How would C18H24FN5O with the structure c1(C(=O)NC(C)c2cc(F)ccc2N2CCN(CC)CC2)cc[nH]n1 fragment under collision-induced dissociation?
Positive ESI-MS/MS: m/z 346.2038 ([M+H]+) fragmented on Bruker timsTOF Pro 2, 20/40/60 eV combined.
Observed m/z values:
Peak m/z   Abund      ion
84.0816    0.23       C5H10N+
95.0248    0.14       C4H3N2O+
138.0673   0.11       C6H8N3O+
148.0565   0.10       C9H7FN+
150.0718   0.11       C9H9FN+
162.0721   0.14       C10H9FN+
178.1032   0.31       C11H13FN+
206.1223   0.27       C12H15FN2+
235.1614   0.89       C14H20FN2+
346.2042   1.00       C18H25FN5O+
CCS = 180.1
